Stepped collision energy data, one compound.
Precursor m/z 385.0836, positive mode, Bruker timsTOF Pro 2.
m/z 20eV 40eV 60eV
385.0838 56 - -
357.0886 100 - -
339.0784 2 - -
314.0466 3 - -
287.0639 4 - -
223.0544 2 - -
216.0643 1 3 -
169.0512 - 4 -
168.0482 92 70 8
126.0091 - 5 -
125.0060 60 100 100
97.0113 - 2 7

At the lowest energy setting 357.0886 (C16H16F3N2O2S+) is the base peak; at the highest, 125.0060 (C6H5OS+) is.
ADDUCT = [M+H]+
FRAGMENTS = 357.0886 C16H16F3N2O2S+, 168.0482 C8H10NOS+, 125.0060 C6H5OS+
FORMULA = C17H15F3N2O3S
NAME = 4-(5-methylthiophene-2-carbonyl)-3-[4-(trifluoromethoxy)phenyl]piperazin-2-one
SMILES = Cc1ccc(C(=O)N2CCNC(=O)C2c2ccc(OC(F)(F)F)cc2)s1
